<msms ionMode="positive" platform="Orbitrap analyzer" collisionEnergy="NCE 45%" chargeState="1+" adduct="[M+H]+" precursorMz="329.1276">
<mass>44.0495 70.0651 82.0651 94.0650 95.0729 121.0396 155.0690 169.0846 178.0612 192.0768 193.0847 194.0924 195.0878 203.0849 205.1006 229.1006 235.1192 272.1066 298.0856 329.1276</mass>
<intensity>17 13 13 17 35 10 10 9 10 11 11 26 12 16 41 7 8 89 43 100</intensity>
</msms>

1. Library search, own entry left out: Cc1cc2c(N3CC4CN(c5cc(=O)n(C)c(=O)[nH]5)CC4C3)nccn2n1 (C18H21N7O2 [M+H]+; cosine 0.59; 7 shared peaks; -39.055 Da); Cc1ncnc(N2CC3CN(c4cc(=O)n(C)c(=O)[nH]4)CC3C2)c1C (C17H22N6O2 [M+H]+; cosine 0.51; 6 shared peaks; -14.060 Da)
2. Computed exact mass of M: 328.1205
3. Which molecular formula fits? C13H20N4O4S
4. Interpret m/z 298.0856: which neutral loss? CH5N
5. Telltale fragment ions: 70.0651 = pyrrolinium (proline/pyrrolidine immonium)
6. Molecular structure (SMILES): CCS(=O)(=O)N1CC2CN(c3cc(=O)n(C)c(=O)[nH]3)CC2C1
